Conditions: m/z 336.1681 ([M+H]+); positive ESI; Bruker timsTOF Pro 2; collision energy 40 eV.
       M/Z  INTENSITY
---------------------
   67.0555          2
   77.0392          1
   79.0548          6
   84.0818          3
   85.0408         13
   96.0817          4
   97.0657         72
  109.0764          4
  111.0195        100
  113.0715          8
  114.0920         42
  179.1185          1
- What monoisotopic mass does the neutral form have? 335.1594
- Molecular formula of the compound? C15H21N5O4
- Product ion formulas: 114.0920 C6H12NO+; 113.0715 C5H9N2O+; 111.0195 C4H3N2O2+; 109.0764 C6H9N2+; 97.0657 C6H9O+; 96.0817 C6H10N+; 85.0408 C3H5N2O+; 79.0548 C6H7+
- Top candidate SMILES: CC(C)c1noc(C(NC(=O)Nc2ccon2)C2CCOCC2)n1
